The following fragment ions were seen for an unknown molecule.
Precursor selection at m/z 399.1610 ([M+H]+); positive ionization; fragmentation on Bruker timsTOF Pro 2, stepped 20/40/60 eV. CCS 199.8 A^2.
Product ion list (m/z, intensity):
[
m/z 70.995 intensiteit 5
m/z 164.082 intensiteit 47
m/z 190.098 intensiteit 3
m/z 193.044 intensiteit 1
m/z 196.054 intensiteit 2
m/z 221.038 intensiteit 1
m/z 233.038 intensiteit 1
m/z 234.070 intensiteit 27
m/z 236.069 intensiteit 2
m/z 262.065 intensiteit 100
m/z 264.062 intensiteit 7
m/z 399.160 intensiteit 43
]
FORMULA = C19H22N6O2S
SMILES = Cc1cnn(C2CN(C(=O)c3sc(-c4c(C)c(C)nn(C)c4=O)nc3C)C2)c1
